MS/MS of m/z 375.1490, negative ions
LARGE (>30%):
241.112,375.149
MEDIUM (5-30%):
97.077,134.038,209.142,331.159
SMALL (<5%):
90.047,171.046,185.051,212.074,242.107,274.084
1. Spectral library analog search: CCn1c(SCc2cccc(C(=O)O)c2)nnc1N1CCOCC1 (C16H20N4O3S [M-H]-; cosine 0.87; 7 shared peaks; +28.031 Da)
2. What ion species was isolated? [M-H]-
3. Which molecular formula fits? C18H24N4O3S
4. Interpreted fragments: 331.159 C17H23N4OS-; 241.112 C10H17N4OS-; 209.142 C10H17N4O-; 90.047 C7H6-
5. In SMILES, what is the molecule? CC(C)Cn1c(SCc2ccc(C(=O)O)cc2)nnc1N1CCOCC1
6. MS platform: Bruker timsTOF Pro 2
7. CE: 20/40/60 eV combined
8. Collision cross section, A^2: 193.0
